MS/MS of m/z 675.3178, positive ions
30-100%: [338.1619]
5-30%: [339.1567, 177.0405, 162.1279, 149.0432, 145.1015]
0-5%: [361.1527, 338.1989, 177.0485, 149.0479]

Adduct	[2M+H]+
Formula	C18H19N5O2
Smiles	Cc1ccccc1C1CCCN1C(=O)Cn1ncn2nccc2c1=O
Instrument	Bruker timsTOF Pro 2
Collision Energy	40 eV
Ccs	239.9
